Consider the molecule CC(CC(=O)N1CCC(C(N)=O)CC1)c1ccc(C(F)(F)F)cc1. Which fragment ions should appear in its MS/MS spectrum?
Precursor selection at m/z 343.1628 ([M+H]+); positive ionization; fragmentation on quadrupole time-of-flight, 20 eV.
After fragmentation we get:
STRONG [> 30 %]:
343.1633 [C17H22F3N2O2+]; 129.1028 [C6H13N2O+]; 112.0760 [C6H10NO+]
MEDIUM [5–30 %]:
323.1574 [C17H21F2N2O2+]; 303.1514 [C17H20FN2O2+]; 298.1425 [C16H19F3NO+]; 173.0579 [C9H8F3+]
WEAK [≤ 5 %]:
326.1378 [C17H19F3NO2+]; 84.0810 [C5H10N+]
Collision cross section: 179.1
